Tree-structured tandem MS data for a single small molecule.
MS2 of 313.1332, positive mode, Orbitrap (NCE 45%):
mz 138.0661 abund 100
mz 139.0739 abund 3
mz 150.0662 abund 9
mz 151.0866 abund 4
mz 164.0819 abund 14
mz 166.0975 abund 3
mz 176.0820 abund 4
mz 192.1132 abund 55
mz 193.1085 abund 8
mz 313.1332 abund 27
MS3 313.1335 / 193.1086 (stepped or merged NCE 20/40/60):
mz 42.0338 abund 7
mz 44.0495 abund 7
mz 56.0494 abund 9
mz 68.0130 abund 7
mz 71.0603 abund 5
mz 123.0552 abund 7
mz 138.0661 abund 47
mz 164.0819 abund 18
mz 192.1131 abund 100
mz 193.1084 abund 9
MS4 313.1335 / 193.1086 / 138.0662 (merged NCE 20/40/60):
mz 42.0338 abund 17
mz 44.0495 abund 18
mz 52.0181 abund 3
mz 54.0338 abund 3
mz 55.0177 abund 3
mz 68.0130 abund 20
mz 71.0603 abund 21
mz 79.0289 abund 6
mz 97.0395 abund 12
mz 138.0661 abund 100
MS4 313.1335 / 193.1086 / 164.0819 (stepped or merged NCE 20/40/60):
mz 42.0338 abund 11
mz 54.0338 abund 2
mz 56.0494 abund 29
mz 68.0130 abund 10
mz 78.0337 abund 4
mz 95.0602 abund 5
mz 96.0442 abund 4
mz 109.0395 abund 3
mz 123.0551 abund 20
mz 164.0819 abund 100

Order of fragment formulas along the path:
C13H21N4O3S+, minus C4H8O2S gives C9H13N4O+, minus C3H5N gives C6H8N3O+
C13H21N4O3S+, minus C4H8O2S gives C9H13N4O+, minus CH3N gives C8H10N3O+
Ion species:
[M+H]+
Neutral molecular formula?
C13H20N4O3S
SMILES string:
COc1cc(N2CCC(NS(=O)(=O)C3CC3)CC2)ncn1
